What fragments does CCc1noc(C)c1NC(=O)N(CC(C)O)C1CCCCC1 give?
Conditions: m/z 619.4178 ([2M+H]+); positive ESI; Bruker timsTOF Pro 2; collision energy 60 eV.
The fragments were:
STRONG, over 30%: 158.1537; 102.0561; 83.0862; 184.1336; 76.0759; 72.0456; 110.0615 | MEDIUM, 5 to 30%: 228.1362; 228.1409; 140.1432; 168.1125; 127.0863; 209.1657; 103.0536
Ion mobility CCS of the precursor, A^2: 245.1
